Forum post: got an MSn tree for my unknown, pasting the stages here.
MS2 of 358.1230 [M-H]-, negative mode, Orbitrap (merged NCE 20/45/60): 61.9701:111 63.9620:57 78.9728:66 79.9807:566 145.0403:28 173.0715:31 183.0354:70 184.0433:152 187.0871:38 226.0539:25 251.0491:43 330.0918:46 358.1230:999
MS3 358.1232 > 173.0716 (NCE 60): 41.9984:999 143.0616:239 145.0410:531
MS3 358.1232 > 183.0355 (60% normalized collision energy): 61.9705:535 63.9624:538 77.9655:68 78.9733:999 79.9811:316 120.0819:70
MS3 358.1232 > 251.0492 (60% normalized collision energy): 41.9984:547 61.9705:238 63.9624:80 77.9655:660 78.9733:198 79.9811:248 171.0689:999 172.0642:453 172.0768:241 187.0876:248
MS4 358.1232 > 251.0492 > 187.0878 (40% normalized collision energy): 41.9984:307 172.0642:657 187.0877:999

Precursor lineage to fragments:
C18H20N3O3S- -(C8H11NO2S)-> C10H9N2O-
C18H20N3O3S- -(C10H11N2O)-> C8H9NO2S-
C18H20N3O3S- -(C7H9N)-> C11H11N2O3S-
formula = C18H21N3O3S
smiles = Cc1cc(S(N)(=O)=O)cc(C(=O)N2CCCC2c2ccncc2)c1C
name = 3,4-dimethyl-5-[2-(pyridin-4-yl)pyrrolidine-1-carbonyl]benzene-1-sulfonamide
